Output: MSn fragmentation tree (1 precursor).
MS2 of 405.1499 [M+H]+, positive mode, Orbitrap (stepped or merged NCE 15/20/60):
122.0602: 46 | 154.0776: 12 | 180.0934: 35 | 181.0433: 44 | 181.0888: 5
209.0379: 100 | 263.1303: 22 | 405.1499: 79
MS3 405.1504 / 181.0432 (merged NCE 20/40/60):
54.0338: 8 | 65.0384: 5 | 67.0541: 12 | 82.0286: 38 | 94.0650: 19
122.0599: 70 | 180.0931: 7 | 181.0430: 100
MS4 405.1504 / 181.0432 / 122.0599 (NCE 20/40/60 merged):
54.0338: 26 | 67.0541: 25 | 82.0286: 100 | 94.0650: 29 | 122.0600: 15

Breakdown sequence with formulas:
C18H22FN6O2S+, minus C10H13FN4O gives C8H9N2OS+, minus CHNS gives C7H8NO+
1. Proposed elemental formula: C18H21FN6O2S
2. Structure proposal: C1CN(c2ncnc(C)c2F)CCN1C(=O)CC1CSc2ncc(C)c(=O)n21
